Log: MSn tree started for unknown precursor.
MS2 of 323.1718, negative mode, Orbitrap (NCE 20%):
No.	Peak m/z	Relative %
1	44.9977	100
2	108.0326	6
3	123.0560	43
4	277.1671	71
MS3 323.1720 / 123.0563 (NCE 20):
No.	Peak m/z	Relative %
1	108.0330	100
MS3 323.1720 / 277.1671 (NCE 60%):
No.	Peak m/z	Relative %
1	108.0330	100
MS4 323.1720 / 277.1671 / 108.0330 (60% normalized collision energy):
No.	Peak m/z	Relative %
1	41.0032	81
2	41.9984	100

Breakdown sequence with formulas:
C15H23N4O4-, minus C9H16N2O3 gives C6H7N2O-
C15H23N4O4-, minus CH2O2 gives C14H21N4O2-, minus C9H17N2O gives C5H4N2O-
Adduct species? [M+HCOO]-
Chemical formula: C14H22N4O2
Structure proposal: COc1ccc(NC(=O)NCC2CCN(C)CC2)cn1
